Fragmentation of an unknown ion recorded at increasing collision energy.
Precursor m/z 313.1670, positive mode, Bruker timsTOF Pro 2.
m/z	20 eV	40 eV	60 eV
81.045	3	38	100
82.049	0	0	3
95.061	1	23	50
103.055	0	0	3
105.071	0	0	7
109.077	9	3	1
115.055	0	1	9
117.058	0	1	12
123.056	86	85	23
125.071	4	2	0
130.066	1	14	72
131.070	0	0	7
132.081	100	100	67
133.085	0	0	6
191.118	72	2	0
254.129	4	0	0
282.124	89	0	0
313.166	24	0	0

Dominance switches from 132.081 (C9H10N+) to 81.045 (C4H5N2+) across the collision energy range.
1. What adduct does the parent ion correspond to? [M+H]+
2. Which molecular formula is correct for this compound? C17H20N4O2
3. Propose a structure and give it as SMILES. CNC(=O)C1Cc2ccccc2CN1C(=O)CCc1c[nH]cn1
